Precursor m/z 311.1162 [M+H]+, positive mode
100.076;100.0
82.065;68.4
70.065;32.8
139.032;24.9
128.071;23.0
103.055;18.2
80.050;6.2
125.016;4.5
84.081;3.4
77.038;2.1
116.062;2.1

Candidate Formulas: C15H19ClN2O3 (+1.6 ppm), C14H19N2O4P (+2.2 ppm), C13H15FN4O4 (+3.8 ppm), C12H23ClN2O3S (-9.2 ppm); 44 CHNOPSFCl formulas within 10 ppm
Formula: C15H19ClN2O3
Smiles: O=C(CN1CCCC1C(=O)O)NCCc1ccc(Cl)cc1
Instrument: Bruker timsTOF Pro 2
Collision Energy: 60 eV
Ccs: 167.6
